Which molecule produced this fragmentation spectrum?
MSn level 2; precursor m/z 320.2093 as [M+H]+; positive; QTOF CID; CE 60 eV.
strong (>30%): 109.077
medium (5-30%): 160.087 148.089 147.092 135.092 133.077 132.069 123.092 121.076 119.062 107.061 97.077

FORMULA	C16H25N5O2
GROUPS	secondary amine, pyrazole
SMILES	CCCCc1noc(CNC2CCOC2c2cnn(C)c2C)n1
